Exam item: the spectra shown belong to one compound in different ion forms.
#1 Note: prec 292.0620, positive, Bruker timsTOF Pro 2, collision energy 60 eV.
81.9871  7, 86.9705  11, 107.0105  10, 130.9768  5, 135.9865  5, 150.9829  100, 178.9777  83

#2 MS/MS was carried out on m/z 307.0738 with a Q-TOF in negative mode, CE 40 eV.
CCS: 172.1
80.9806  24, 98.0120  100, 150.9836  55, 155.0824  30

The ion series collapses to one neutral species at 308.0813 from 292.0620 as [M+H-NH3]+; 308.0811 from 307.0738 as [M-H]-.
1. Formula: C12H15F3N2O2S
2. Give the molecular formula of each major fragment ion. from the [M-H]- precursor, 155.0824 C7H11N2O2-, 150.9836 C5H2F3S-, 98.0120 C3H2N2O2-, 80.9806 C4HS-
3. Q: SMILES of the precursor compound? c1scc(C(F)(F)F)c1C(=O)NC(C(N)=O)C(C)(C)C
